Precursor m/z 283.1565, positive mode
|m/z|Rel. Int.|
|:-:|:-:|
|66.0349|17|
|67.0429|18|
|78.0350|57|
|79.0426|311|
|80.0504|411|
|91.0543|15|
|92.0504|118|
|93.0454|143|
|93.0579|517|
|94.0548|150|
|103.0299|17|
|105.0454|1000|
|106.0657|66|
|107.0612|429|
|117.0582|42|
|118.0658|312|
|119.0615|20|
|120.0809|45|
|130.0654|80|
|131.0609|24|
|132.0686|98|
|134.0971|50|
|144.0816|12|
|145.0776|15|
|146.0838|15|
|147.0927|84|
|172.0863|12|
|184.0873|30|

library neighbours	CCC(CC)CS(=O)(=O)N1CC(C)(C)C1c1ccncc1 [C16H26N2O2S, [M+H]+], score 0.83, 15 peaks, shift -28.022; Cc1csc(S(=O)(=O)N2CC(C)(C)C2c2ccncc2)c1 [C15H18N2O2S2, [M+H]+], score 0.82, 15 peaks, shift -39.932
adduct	[M+H]+
formula	C16H18N4O
fragments	118.0658 C8H8N+, 107.0612 C6H7N2+, 105.0454 C6H5N2+, 93.0579 C6H7N+, 80.0504 C5H6N+
name	2-[3,3-dimethyl-2-(pyridin-4-yl)azetidine-1-carbonyl]-5-methylpyrazine
smiles	Cc1cnc(C(=O)N2CC(C)(C)C2c2ccncc2)cn1
instrument	Bruker timsTOF Pro 2
collision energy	60 eV
